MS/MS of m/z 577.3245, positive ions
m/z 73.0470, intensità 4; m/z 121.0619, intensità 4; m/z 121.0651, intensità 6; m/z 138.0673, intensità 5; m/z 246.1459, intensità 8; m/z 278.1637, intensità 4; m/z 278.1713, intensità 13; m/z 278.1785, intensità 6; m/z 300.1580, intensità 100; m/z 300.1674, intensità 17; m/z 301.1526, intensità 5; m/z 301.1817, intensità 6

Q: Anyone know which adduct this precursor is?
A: [2M+Na]+
Q: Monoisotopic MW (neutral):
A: 277.1678
Q: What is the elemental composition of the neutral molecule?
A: C16H23NO3
Q: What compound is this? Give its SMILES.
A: COCc1ccc(C(=O)N2CCC3(CCCCC3)C2)o1
Q: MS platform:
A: Bruker timsTOF Pro 2
Q: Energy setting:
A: 60 eV
Q: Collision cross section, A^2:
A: 249.1
